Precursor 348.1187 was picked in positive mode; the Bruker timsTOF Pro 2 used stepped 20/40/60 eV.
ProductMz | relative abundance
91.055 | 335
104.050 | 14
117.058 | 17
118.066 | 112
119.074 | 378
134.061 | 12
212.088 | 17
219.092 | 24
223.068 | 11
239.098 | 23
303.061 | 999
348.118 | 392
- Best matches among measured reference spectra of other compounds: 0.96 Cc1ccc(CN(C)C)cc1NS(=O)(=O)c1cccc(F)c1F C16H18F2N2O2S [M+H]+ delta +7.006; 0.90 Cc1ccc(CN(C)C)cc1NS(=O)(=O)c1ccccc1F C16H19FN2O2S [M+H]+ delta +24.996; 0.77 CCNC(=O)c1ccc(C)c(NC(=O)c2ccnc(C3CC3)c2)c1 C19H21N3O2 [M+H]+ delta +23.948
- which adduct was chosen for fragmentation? [M+H]+
- Mass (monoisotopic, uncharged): 347.1104
- Molecular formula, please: C17H18FN3O2S
- Write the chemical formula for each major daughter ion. 303.061 C15H12FN2O2S+; 118.066 C8H8N+; 91.055 C7H7+
- Structural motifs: tertiary amine; aniline nitrogen; nitrile; sulfonamide; benzene ring; aryl fluoride
- Elucidated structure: Cc1ccc(CN(C)C)cc1NS(=O)(=O)c1ccc(C#N)cc1F
